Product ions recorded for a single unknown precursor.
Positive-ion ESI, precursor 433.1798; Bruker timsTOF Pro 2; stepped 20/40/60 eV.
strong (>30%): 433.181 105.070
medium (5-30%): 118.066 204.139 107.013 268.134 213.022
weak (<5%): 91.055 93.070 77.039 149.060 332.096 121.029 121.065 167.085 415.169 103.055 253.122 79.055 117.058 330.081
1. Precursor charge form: [M+H]+
2. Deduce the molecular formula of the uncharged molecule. C22H28N2O5S
3. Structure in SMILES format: O=S(=O)(NCc1ccccc1CN1CCC(O)CC1)c1cccc2c1OCCCO2
